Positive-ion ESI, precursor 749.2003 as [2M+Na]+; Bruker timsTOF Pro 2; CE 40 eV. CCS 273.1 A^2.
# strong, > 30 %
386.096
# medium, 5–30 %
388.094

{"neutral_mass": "363.1053", "formula": "C17H18FN3O3S"}
